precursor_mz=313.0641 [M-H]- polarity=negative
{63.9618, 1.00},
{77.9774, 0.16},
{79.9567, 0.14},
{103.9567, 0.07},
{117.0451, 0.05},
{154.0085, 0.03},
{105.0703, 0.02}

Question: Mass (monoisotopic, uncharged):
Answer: 314.0725
Question: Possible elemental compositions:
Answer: C14H16FO5P (-1.8 ppm), C15H16ClFO4 (-2.4 ppm), C16H14N2O3S (-3.6 ppm), C12H10N8OS (+4.9 ppm); 35 CHNOPSFCl formulas within 5 ppm
Question: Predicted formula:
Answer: C16H14N2O3S
Question: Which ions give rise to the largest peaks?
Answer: 117.0451 C7H5N2-; 103.9567 C2O3S-; 79.9567 O3S-; 77.9774 CH2O2S-; 63.9618 O2S-
Question: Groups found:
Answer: amide; sulfone; nitrile; benzene ring
Question: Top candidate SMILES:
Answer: N#Cc1ccc(NC(=O)CS(=O)(=O)Cc2ccccc2)cc1
Question: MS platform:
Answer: Orbitrap ID-X
Question: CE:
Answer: 60% (normalized)
